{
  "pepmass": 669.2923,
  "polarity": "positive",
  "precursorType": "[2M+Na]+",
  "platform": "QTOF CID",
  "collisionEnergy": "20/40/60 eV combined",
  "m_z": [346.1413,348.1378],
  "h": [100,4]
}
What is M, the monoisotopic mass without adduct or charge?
323.1513
Give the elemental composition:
C15H22ClN5O
